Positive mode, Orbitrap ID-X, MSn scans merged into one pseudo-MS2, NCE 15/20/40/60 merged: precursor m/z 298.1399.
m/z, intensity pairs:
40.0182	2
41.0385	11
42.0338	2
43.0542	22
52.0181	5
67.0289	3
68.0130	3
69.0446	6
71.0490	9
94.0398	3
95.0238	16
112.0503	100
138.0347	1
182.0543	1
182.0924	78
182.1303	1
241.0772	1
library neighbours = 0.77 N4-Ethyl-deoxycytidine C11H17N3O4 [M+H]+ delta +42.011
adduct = [M+H]+
candidate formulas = C13H19N3O5 (+0.5 ppm), C13H25ClFNOS (-1.1 ppm), C16H24ClNS (+2.8 ppm), C8H20ClN7O3 (+3.4 ppm); 12 CHNOPSFCl formulas within 5 ppm
formula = C13H19N3O5
precursor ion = C13H20N3O5+
fragments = 182.0924 C8H12N3O2+, 112.0503 C4H6N3O+, 43.0542 C3H7+
smiles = CC(C)C(=O)Nc1ccn(C2CC(O)C(CO)O2)c(=O)n1
